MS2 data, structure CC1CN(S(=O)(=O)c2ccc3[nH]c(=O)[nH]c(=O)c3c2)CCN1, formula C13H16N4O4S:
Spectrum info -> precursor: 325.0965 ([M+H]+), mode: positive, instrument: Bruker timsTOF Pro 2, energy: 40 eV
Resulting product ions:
Abundant, 30-100%	85.0766 [C4H9N2+]
Less abundant, 5-30%	99.0927 [C5H11N2+]	161.0357 [C8H5N2O2+]	224.9974 [C8H5N2O4S+]
Low abundance, 0-5%	177.0297
